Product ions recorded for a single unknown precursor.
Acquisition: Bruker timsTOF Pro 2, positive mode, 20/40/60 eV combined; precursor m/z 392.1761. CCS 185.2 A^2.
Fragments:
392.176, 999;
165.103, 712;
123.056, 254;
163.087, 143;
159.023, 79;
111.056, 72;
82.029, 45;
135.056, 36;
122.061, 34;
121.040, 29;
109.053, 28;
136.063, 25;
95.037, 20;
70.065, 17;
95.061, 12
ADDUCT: [M+H]+
FORMULA: C18H25N5O3S
SMILES: Cc1cnn(C)c1S(=O)(=O)N1CCC(Oc2cccnc2N2CCCC2)C1
